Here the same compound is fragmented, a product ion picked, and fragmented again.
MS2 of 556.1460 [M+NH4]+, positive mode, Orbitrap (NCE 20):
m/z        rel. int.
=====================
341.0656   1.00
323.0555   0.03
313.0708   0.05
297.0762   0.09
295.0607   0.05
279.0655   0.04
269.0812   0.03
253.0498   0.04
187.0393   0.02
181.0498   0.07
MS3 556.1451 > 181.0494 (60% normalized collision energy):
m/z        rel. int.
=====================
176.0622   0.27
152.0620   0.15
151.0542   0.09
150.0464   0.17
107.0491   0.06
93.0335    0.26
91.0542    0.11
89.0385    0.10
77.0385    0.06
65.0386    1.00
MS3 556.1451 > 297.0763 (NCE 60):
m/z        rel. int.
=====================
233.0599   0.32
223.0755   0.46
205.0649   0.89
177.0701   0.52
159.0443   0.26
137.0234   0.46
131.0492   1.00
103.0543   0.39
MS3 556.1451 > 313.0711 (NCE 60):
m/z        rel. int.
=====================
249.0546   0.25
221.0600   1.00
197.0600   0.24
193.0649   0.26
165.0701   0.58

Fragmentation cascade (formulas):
C27H26NO12+ -(C18H17NO8)-> C9H9O4+
C27H26NO12+ -(C10H13NO7)-> C17H13O5+
C27H26NO12+ -(C10H13NO6)-> C17H13O6+
Q: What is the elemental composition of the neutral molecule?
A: C27H22O12
Q: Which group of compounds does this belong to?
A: Phenylpropanoids and polyketides / 2-arylbenzofuran flavonoids
Q: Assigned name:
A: Lithospermic acid
Q: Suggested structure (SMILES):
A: O=C(C=Cc1ccc(O)c2c1C(C(=O)O)C(c1ccc(O)c(O)c1)O2)OC(Cc1ccc(O)c(O)c1)C(=O)O
